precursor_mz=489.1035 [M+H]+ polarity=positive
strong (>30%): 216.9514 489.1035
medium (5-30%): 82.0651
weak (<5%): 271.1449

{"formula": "C23H25IN2O2", "rdbe": "12", "groups": "imide; tertiary amine; benzene ring; piperidine", "smiles": "O=C1CCC(c2ccccc2)(C2CCN(Cc3ccc(I)cc3)CC2)C(=O)N1", "name": "mAChR-IN-1", "instrument": "Orbitrap ID-X", "collision_energy": "NCE 20"}
